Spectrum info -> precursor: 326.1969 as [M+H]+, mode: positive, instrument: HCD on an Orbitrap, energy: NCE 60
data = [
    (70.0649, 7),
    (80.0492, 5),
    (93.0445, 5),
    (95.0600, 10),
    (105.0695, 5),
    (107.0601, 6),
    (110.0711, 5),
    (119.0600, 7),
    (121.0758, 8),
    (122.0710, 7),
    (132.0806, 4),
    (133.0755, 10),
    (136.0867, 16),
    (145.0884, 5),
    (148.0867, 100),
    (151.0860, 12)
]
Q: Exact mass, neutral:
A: 325.1903
Q: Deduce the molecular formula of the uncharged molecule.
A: C18H23N5O
Q: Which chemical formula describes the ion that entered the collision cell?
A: C18H24N5O+
Q: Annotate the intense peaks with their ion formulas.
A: 148.0867 C8H10N3+, 136.0867 C7H10N3+, 133.0755 C8H9N2+, 122.0710 C6H8N3+, 121.0758 C7H9N2+, 119.0600 C7H7N2+, 95.0600 C5H7N2+, 70.0649 C4H8N+
Q: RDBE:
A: 10
Q: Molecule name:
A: 1-(3,5-dimethylphenyl)-3-methyl-3-[1-(6-methylpyridazin-3-yl)azetidin-3-yl]urea
Q: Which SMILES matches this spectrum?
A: Cc1cc(C)cc(NC(=O)N(C)C2CN(c3ccc(C)nn3)C2)c1
